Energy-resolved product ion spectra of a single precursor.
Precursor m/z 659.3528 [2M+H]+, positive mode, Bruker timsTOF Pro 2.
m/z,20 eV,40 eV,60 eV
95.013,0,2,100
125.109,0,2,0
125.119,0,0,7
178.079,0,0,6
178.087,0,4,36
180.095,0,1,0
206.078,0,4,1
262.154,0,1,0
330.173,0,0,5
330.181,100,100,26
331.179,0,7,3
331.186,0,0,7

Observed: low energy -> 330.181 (C18H24N3O3+) base peak; high energy -> 95.013 (C5H3O2+) base peak.
formula: C18H23N3O3
smiles: O=C(c1ccoc1)N1CCC(c2nc(C3CCCCC3)no2)CC1
